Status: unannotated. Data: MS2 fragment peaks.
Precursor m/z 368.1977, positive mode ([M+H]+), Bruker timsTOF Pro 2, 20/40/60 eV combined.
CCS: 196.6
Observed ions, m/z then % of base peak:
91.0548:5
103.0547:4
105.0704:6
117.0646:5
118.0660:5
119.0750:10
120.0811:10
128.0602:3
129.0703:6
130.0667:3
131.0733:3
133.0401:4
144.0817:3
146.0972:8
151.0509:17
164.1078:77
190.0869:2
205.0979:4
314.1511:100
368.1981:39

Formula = C21H25N3O3
Smiles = O=C(NCc1ccnc(OCC2CC2)c1)N1CCOC(c2ccccc2)C1
